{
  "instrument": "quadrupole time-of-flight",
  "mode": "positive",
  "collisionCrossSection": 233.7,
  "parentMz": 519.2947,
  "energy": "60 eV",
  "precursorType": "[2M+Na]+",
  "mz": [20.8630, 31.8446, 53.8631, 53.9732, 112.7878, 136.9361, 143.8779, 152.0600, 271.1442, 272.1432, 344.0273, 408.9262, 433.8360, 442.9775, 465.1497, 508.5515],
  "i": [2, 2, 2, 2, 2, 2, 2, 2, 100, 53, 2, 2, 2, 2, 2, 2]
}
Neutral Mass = 248.1525
Formula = C14H20N2O2
Smiles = CCc1ccc(OCC(=O)N2CCC(N)C2)cc1
